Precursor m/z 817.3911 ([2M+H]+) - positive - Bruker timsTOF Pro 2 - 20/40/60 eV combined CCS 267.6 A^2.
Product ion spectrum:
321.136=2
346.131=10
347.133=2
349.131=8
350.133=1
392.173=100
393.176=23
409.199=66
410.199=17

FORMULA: C21H24N6O3
PRECURSOR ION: C42H49N12O6+
SMILES: CCNC(=O)c1cccc(NC(=O)CCc2c(C)nc3c(C(N)=O)cnn3c2C)c1
